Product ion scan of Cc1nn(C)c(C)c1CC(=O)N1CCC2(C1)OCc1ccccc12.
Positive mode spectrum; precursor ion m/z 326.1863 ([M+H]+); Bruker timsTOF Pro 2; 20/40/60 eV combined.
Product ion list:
82.066, 3 / 123.092, 100 / 129.071, 4 / 131.086, 2 / 151.087, 6 / 158.097, 9 / 176.108, 9 / 326.187, 83
